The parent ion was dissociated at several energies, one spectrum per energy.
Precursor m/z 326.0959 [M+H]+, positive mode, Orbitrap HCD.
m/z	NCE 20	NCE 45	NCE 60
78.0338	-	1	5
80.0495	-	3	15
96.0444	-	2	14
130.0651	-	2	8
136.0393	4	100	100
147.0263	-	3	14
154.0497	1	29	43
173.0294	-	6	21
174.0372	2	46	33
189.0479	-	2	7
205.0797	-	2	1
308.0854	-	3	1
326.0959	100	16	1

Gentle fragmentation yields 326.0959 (C17H16N3O2S+) as the main ion, while stronger fragmentation makes 136.0393 (C7H6NO2+) the main ion.
1. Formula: C17H15N3O2S
2. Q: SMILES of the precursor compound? COc1ncccc1C(=O)NCc1cncc(-c2ccsc2)c1
